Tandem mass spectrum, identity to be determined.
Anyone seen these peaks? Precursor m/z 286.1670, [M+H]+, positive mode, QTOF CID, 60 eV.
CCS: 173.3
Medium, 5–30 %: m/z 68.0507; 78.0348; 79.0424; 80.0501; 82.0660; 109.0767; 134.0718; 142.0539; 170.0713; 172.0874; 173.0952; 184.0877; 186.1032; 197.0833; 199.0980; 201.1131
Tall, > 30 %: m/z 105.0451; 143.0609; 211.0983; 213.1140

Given [M+H]+, one obtains M = 286.1670 - 1.0073 = 285.1597 Da.
Searched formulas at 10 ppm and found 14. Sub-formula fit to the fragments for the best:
C12H20FN5O2 -1.3 ppm, 36%
C15H19N5O +2.7 ppm, 94%
C10H19F4N5 +7.2 ppm, 45%
C14H23NO5 +7.4 ppm, 41%
Record: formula C15H19N5O; mass accuracy +2.7 ppm; RDBE 9; chosen by fragment support.
Explaining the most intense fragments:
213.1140 C12H13N4+, loss of C3H7NO
211.0983 C12H11N4+, loss of C3H9NO
186.1032 C11H12N3+, loss of C4H8N2O
184.0877 C11H10N3+, loss of C4H10N2O
172.0874 C10H10N3+, loss of C5H10N2O
109.0767 C6H9N2+, loss of C9H11N3O
105.0451 C6H5N2+, loss of C9H15N3O
80.0501 C5H6N+, loss of C10H14N4O
68.0507 C4H6N+, loss of C11H14N4O
Product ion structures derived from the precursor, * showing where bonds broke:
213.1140 *CNc1nc(-c2ccncc2)nc(C)c1C
211.0983 *CNc1nc(-c2ccncc2)nc(C)c1C
186.1032 *c1nc(-c2ccncc2)nc(C)c1C
184.0877 *c1nc(-c2ccncc2)nc(C)c1C
With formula C15H19N5O, the structure that explains the spectrum is CNC(=O)CCNc1nc(-c2ccncc2)nc(C)c1C.
